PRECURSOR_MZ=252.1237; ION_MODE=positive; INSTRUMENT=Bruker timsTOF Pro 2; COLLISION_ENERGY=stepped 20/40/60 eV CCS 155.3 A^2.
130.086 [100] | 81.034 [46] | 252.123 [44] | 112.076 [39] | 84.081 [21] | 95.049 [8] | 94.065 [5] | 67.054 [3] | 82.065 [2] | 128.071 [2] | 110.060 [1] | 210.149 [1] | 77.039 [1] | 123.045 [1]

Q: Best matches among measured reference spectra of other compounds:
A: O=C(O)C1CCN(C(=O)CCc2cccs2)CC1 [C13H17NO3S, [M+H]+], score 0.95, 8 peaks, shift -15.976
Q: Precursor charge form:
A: [M+H]+
Q: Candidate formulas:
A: C10H18FNO5 (-1.9 ppm), C13H17NO4 (+2.7 ppm), C11H22FNS2 (-5.4 ppm), C8H18ClN5O2 (+6.1 ppm), C14H18FNS (+8.1 ppm); 10 CHNOPSFCl formulas within 10 ppm
Q: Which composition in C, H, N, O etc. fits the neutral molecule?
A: C13H17NO4
Q: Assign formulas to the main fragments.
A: 130.086 C6H12NO2+, 112.076 C6H10NO+, 95.049 C6H7O+, 84.081 C5H10N+, 81.034 C5H5O+
Q: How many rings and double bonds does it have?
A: 6
Q: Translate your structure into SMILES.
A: O=C(O)C1CCN(C(=O)CCc2ccco2)CC1
Q: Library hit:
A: 1-[3-(furan-2-yl)propanoyl]piperidine-4-carboxylic acid
